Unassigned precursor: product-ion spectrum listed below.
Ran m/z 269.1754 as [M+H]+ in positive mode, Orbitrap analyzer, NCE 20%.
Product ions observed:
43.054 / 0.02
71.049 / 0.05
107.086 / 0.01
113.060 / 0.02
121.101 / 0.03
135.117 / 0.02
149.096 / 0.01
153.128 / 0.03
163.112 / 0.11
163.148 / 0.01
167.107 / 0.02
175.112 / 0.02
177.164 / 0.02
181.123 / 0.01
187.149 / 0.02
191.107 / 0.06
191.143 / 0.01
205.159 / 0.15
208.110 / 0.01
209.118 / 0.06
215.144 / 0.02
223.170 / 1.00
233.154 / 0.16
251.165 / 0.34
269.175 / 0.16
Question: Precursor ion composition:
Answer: C15H25O4+
Question: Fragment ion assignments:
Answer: 251.165 C15H23O3+; 233.154 C15H21O2+; 223.170 C14H23O2+; 209.118 C12H17O3+; 205.159 C14H21O+; 191.107 C12H15O2+; 163.112 C11H15O+; 71.049 C4H7O+
Question: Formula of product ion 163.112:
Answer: C11H15O+
Question: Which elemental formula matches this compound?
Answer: C15H24O4
Question: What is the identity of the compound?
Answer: Acoric acid
Question: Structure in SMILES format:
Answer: CC(C)C(=O)C1(C(C)CC(=O)O)CCC(C)C(=O)C1
Question: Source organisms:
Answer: Solanum lycopersicum
